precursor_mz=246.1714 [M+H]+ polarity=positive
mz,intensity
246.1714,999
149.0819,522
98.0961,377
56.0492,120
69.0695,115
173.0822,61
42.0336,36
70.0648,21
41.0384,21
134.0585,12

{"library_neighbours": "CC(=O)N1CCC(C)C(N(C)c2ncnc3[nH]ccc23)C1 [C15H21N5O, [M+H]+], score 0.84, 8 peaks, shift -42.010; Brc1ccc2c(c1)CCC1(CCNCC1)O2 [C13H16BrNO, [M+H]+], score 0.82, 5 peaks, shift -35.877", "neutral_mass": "245.1640", "candidate_formulas": "C13H19N5 (+0.3 ppm), C10H20FN5O (-4.3 ppm)", "formula": "C13H19N5", "precursor_ion": "C13H20N5+", "fragments": "173.0822 C9H9N4+; 149.0819 C7H9N4+; 98.0961 C6H12N+; 69.0695 C5H9+; 56.0492 C3H6N+", "groups": "secondary amine; piperidine; pyrimidine", "smiles": "CC1CCNCC1N(C)c1ncnc2[nH]ccc12", "instrument": "Orbitrap ID-X", "collision_energy": "stepped or merged NCE 20/45/60"}
